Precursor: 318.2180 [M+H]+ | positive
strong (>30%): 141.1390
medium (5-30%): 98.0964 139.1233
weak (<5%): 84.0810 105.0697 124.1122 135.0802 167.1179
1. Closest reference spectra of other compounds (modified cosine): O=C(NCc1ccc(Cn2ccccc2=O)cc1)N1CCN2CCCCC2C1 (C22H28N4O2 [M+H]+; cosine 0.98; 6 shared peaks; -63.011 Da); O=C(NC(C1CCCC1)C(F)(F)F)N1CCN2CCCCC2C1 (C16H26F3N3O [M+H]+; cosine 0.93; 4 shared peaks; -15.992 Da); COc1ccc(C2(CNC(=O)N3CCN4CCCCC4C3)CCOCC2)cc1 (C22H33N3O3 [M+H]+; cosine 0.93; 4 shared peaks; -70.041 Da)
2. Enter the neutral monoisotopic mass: 317.2103
3. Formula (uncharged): C18H27N3O2
4. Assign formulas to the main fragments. 141.1390 C8H17N2+; 139.1233 C8H15N2+; 98.0964 C6H12N+
5. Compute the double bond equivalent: 7
6. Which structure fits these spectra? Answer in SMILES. COc1ccccc1CCNC(=O)N1CCN2CCCCC2C1
7. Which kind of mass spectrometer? Bruker timsTOF Pro 2
8. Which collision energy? 40 eV
9. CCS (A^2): 170.9
